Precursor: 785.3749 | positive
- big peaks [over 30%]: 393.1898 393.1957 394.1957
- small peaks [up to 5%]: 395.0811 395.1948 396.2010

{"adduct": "[2M+H]+", "neutral_mass": "392.1848", "formula": "C22H24N4O3", "instrument": "Bruker timsTOF Pro 2", "collision_energy": "20 eV", "ccs": "268.9"}
